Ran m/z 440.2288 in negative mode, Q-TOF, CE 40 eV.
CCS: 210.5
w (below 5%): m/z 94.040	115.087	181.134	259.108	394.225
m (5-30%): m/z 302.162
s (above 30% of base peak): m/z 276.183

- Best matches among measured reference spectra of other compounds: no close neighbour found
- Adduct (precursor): [M+HCOO]-
- Possible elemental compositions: C19H35F2NO3S (+0.1 ppm), C22H29N5O2 (-3.9 ppm), C20H33F4NS (+9.1 ppm); 38 CHNOPSFCl formulas within 10 ppm
- Predicted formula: C22H29N5O2
- formula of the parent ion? C23H30N5O4-
- Assign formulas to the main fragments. 302.162 C15H20N5O2-; 276.183 C14H22N5O-
- Best-matching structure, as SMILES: C1(NC(=O)C(CCC)NC(=O)Cc2ccccc2)CCCN(c2ncccn2)C1
